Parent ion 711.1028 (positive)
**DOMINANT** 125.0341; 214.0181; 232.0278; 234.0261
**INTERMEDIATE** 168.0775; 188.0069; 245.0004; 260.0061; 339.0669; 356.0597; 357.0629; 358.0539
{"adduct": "[2M+H]+", "formula": "C15H15Cl2N3O3", "precursor_ion": "C30H31Cl4N6O6+", "fragments": "214.0181 C10H10Cl2N+; 168.0775 C7H10N3O2+", "smiles": "Cc1cc(NC(=O)N2CCOC(c3ccc(Cl)c(Cl)c3)C2)no1", "instrument": "Bruker timsTOF Pro 2", "collision_energy": "60 eV", "ccs": "242.5"}
